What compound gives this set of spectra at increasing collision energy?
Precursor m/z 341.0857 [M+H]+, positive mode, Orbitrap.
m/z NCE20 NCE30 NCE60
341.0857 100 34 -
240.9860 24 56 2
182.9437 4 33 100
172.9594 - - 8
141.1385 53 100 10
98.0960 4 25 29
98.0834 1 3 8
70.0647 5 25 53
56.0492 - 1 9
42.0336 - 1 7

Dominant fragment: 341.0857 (C15H22BrN2O2+) at low energy, 182.9437 (C7H4BrO+) at high energy.
fragments	240.9860 C10H10BrO2+, 182.9437 C7H4BrO+, 141.1385 C8H17N2+, 98.0960 C6H12N+, 70.0647 C4H8N+
formula	C15H21BrN2O2
smiles	CC(CN1CCN(C)CC1)OC(=O)c1cccc(Br)c1
